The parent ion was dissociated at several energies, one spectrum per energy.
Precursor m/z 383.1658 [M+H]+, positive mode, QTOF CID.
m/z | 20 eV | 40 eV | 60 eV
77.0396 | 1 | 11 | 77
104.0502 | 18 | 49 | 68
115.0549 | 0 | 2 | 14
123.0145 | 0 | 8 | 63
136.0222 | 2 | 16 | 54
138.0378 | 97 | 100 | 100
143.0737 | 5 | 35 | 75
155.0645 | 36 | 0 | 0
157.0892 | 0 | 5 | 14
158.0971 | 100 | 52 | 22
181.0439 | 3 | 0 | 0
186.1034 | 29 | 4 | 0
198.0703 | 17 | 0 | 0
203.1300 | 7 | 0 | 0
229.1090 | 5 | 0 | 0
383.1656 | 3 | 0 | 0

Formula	C19H22N6OS
Smiles	CC(C)(NC(=O)NC(c1nccs1)C1CC1)c1cn(-c2ccccc2)nn1
